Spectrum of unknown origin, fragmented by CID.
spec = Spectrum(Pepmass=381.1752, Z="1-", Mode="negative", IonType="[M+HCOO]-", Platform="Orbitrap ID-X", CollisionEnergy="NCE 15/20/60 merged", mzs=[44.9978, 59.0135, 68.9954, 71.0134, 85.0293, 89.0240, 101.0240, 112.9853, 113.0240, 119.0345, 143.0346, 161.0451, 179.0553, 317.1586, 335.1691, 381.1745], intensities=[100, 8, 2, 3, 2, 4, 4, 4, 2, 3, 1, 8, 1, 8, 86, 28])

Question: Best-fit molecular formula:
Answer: C15H28O8
Question: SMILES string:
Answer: C(O)C1OC(OCCC(CCO)C(C=C)CO)C(O)C(O)C1O
